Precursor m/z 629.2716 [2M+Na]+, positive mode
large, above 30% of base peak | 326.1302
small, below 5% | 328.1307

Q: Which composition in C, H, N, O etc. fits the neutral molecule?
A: C16H21N3OS
Q: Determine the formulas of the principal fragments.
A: 326.1302 C16H21N3NaOS+
Q: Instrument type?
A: Bruker timsTOF Pro 2
Q: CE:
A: 20 eV
Q: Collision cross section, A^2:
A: 239.5
